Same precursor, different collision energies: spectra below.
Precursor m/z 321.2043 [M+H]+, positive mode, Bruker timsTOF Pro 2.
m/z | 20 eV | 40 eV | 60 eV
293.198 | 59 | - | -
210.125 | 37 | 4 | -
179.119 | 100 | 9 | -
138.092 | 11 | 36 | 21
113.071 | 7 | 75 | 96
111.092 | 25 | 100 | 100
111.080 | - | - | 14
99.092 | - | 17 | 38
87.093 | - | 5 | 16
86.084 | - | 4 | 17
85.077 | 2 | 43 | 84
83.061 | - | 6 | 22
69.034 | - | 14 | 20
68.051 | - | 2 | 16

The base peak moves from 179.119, C10H15N2O+, at the lowest energy to 111.092, C6H11N2+, at the highest.
1. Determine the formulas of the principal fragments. 179.119 C10H15N2O+, 138.092 C8H12NO+, 113.071 C5H9N2O+, 111.092 C6H11N2+, 111.080 C7H11O+, 99.092 C5H11N2+, 87.093 C4H11N2+, 86.084 C4H10N2+
2. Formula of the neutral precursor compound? C15H24N6O2
3. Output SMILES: C1(C(=O)N2CCN(C(=O)Cn3nnnc3C(C)(C)C)CC2)CC1
